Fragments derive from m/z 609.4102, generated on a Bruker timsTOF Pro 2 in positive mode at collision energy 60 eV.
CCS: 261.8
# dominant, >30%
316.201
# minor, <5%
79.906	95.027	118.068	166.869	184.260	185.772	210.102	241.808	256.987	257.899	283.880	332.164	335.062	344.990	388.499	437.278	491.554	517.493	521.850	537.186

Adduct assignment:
[2M+Na]+
Formula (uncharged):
C16H27N3O2
Precursor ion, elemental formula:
C32H54N6NaO4+
Unsaturation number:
5
Tentative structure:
COC1(CC(=O)Nc2cnn(CCC(C)C)c2C)CCC1
